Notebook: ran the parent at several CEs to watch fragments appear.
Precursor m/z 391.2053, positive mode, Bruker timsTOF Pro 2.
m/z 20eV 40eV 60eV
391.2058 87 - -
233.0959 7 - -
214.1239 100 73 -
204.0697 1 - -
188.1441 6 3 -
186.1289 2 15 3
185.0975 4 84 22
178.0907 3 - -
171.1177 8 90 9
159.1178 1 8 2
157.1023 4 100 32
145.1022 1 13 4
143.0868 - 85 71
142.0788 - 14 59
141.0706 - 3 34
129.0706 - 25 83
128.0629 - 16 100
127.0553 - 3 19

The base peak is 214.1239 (C14H16NO+) when the collision energy is low and 128.0629 (C10H8+) when it is high.
What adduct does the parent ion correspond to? [M+H]+. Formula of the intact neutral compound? C21H30N2O3S. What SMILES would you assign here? S(C)(=O)(=O)C1CCC(NC(=O)N2CC=C(c3ccc(CC)cc3)CC2)CC1.
